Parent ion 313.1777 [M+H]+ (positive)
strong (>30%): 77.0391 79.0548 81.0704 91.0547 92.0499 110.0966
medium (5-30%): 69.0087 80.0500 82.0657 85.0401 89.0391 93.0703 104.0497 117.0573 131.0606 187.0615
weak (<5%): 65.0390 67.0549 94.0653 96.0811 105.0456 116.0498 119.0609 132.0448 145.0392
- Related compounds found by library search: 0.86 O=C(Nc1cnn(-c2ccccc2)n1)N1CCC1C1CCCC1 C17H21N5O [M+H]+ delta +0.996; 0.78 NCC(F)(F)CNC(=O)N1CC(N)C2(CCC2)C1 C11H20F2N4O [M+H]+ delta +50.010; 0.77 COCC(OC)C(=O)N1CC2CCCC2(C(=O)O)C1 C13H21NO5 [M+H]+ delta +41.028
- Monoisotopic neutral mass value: 312.1699
- Which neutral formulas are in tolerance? C16H20N6O (+1.8 ppm), C13H21FN6O2 (-1.9 ppm), C21H22F2 (+4.7 ppm); 31 CHNOPSFCl formulas within 10 ppm
- Formula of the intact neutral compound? C16H20N6O
- Precursor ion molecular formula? C16H21N6O+
- Assigned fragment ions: 92.0499 C6H6N+, 91.0547 C7H7+, 81.0704 C6H9+, 79.0548 C6H7+, 77.0391 C6H5+
- Is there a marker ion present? 77.0391 = phenyl
- Any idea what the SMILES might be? NC1CN(C(=O)Nc2cnn(-c3ccccc3)n2)CC12CCC2
- MS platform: Bruker timsTOF Pro 2
- Energy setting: 60 eV
- Collision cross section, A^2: 179.7
